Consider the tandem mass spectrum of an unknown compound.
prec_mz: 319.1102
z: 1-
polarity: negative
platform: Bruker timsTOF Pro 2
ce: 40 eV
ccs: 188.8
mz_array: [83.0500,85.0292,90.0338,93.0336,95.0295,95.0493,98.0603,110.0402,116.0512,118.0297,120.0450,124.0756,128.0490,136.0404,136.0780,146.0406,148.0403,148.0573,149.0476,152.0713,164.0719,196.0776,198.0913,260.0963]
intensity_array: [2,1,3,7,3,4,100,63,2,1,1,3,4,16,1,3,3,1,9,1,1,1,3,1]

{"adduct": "[M-H]-", "neutral_mass": "320.1172", "precursor_ion": "C16H16FN2O4-", "fragments": "136.0404 C7H6NO2-, 110.0402 C6H5FN-, 98.0603 C5H8NO-", "formula": "C16H17FN2O4", "rdbe": "9", "groups": "carboxylic acid, amide, lactam, benzene ring, aryl fluoride", "smiles": "CN(C(=O)C1(C(=O)O)CC1)C1CCN(c2ccccc2F)C1=O", "name": "1-{[1-(2-fluorophenyl)-2-oxopyrrolidin-3-yl](methyl)carbamoyl}cyclopropane-1-carboxylic acid"}
